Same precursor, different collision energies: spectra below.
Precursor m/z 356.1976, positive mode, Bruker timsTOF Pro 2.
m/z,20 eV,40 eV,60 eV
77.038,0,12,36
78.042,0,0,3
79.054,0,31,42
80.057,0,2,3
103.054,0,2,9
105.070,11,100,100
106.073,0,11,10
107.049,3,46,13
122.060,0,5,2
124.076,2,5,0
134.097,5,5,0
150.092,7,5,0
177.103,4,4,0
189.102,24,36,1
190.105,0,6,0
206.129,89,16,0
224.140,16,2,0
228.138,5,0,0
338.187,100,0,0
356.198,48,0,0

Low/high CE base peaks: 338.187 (C20H24N3O2+) / 105.070 (C8H9+).
Note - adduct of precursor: [M+H]+. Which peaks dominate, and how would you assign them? 338.187 C20H24N3O2+, 224.140 C11H18N3O2+, 206.129 C11H16N3O+, 189.102 C11H13N2O+, 105.070 C8H9+, 79.054 C6H7+, 77.038 C6H5+. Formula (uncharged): C20H25N3O3. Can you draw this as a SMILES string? Cc1ccccc1CC(=O)NCC1CC(c2nc(C3CC3)no2)CC1O. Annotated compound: N-{[(1R,2R,4S)-4-(3-cyclopropyl-1,2,4-oxadiazol-5-yl)-2-hydroxycyclopentyl]methyl}-2-(2-methylphenyl)acetamide.
